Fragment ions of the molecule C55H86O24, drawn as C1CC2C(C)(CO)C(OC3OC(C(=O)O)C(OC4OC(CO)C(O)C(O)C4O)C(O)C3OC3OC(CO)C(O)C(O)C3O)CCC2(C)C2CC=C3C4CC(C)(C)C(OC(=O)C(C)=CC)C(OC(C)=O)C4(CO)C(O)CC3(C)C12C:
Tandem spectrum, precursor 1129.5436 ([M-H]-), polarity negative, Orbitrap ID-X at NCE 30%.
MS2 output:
# peak_mz	I
71.0135	47
85.0291	86
89.0240	100
101.0240	58
113.0240	50
119.0345	55
139.0029	45
179.0557	23
